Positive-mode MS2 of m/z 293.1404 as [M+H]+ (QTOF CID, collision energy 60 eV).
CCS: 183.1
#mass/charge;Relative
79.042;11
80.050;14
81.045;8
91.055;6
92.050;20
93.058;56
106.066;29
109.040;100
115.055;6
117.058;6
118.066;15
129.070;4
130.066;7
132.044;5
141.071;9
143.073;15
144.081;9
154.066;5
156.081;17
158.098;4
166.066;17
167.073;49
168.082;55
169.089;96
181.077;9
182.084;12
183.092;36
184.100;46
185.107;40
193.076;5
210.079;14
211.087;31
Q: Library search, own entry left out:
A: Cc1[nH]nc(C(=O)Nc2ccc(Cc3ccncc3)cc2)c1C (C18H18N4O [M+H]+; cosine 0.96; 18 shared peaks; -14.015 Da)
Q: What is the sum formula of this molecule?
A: C17H16N4O
Q: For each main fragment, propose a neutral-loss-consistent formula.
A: 169.089 C12H11N+; 109.040 C5H5N2O+; 93.058 C6H7N+
Q: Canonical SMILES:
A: Cc1c[nH]nc1C(=O)Nc1ccc(Cc2ccncc2)cc1
